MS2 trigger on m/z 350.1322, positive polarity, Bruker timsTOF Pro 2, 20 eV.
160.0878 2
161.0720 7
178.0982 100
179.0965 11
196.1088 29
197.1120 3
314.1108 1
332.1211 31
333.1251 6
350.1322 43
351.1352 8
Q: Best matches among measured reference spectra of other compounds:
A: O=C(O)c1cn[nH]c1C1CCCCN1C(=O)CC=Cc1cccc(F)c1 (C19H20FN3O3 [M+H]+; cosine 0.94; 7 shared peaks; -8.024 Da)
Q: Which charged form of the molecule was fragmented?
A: [M+H]+
Q: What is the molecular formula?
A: C17H17F2N3O3
Q: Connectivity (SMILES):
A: O=C(O)c1cn[nH]c1C1CCCCN1C(=O)Cc1cccc(F)c1F
